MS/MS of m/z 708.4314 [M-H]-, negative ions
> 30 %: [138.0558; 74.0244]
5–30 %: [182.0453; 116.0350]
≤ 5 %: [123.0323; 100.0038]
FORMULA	C38H63NO11
PRECURSOR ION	C38H62NO11-
FRAGMENTS	182.0453 C8H8NO4-, 138.0558 C7H8NO2-, 74.0244 C2H4NO2-
GROUPS	carboxylic acid, ester, amide, alcohol, steroid-type tetracycle
SMILES	CC(O)(CC(=O)NCC(=O)O)CC(=O)OC1C(O)CC2(C)C3=C(CCC2C1(C)C)C1(C)CCC(C(CO)CCC(O)C(C)(C)O)C1(C)C(O)C3
NAME	Fasciculic acid C
REPORTED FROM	Hypholoma fasciculare
INSTRUMENT	Orbitrap ID-X
COLLISION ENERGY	NCE 60
